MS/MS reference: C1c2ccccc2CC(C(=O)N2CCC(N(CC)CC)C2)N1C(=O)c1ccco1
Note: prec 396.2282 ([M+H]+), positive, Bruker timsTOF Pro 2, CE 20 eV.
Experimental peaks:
**TALL** 226.087 / 254.082 / 396.229
**MEDIUM** 143.155
Collision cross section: 193.2
